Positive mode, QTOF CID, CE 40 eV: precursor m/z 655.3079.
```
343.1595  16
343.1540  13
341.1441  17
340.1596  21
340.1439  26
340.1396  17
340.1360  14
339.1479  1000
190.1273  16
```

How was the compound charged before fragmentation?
[2M+Na]+
What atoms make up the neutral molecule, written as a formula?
C18H21FN2O2
